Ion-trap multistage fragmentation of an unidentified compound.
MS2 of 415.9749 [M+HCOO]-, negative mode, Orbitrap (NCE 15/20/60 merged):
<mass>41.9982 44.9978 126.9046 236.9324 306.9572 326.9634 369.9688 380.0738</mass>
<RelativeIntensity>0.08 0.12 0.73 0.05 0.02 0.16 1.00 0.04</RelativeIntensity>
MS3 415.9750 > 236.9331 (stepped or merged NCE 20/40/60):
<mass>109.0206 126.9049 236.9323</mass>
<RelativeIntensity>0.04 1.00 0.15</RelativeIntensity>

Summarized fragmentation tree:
C10H12FIN3O6- -(C5H9NO6)-> C5H3FIN2-
formula: C9H11FIN3O4
name: Fiacitabine
smiles: Nc1nc(=O)n(C2OC(CO)C(O)C2F)cc1I
